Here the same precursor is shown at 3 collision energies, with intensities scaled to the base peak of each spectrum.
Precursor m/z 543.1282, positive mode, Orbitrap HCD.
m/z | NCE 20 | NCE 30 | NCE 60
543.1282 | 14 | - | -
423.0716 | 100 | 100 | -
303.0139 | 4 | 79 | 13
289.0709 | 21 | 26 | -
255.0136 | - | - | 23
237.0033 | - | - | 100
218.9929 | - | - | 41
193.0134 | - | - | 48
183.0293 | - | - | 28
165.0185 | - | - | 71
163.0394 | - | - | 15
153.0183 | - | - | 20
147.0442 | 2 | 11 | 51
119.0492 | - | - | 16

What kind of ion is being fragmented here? [M+H]+
Formula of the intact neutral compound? C30H22O10
What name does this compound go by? Rhusflavone
Translate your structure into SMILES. O=C1CC(c2ccc(O)cc2)Oc2cc(O)c(-c3c(O)cc(O)c4c3OC(c3ccc(O)cc3)CC4=O)c(O)c21
In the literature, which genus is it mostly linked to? Toxicodendron
